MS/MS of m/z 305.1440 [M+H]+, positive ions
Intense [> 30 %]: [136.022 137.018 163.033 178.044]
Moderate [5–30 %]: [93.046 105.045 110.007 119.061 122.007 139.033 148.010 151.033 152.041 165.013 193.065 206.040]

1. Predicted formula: C15H20N4OS
2. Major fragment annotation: 206.040 C9H8N3OS+; 178.044 C8H8N3S+; 163.033 C8H7N2S+; 148.010 C7H4N2S+
3. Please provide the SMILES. Cc1nc(N)c2c(C)c(C(=O)NCCCC3CC3)sc2n1
4. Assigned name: 4-amino-N-(3-cyclopropylpropyl)-2,5-dimethylthieno[2,3-d]pyrimidine-6-carboxamide
5. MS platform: Bruker timsTOF Pro 2
6. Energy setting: 60 eV
7. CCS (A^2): 181.7
